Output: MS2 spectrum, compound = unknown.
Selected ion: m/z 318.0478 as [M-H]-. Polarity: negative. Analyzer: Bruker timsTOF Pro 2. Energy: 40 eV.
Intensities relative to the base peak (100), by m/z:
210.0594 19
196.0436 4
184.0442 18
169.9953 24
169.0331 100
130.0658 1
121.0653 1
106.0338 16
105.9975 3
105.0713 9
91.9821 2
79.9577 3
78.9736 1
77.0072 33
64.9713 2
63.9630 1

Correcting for [M-H]-, the parent compound comes out at 318.0478 + 1.0073 = 319.0551 Da.
The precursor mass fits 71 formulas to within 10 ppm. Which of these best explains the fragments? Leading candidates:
C10H11F2N5O3S 0.0 ppm, 100%
C12H17NO5S2 +0.8 ppm, 100%
C11H15FN3O3PS -1.6 ppm, 100%
C14H14N3O2PS +2.0 ppm, 99%
C8H16F2N3O4PS -5.2 ppm, 100%
Candidate C12H17NO5S2 preferred (+0.8 ppm, RDBE 5); candidates such as C10H11F2N5O3S achieve the same coverage only with more heteroatom kinds.
Key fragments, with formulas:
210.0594 C10H12NO2S-, loss of C2H4O3S
184.0442 C8H10NO2S-, loss of C4H6O3S
169.9953 C3H8NO3S2-, loss of C9H8O2
169.0331 C8H9O2S-, loss of C4H7NO3S
77.0072 C2H5OS-, loss of C10H11NO4S
Best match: Cc1ccc(S(=O)(=O)NCCS(C)=O)c(C)c1C(=O)O [C12H17NO5S2]
